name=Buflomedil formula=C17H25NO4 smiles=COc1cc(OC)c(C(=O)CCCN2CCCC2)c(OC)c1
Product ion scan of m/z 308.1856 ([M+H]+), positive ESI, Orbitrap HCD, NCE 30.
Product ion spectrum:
MZ=70.0648|INT=5 <C4H8N+>;
MZ=98.0597|INT=7 <C5H8NO+>;
MZ=114.0911|INT=6 <C6H12NO+>;
MZ=140.1067|INT=62 <C8H14NO+>;
MZ=181.0856|INT=4 <C10H13O3+>;
MZ=195.0650|INT=11 <C10H11O4+>;
MZ=237.1120|INT=100 <C13H17O4+>
